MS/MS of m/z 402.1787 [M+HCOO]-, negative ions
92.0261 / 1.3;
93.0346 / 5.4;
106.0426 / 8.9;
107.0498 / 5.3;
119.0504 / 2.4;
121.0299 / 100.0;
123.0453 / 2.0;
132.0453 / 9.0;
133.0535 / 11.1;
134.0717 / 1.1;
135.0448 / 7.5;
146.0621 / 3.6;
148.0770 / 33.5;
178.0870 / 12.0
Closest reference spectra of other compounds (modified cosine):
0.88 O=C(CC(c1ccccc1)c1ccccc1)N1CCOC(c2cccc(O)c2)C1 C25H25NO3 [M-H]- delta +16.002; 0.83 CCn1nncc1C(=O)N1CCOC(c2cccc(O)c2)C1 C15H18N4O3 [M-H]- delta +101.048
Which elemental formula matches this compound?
C18H23N5O3
Deduced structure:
c12nc(C)nn1CC(NC(=O)N1CCOC(c3cccc(O)c3)C1)CC2
Which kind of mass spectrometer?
Bruker timsTOF Pro 2
Collision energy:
60 eV
CCS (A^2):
198.3
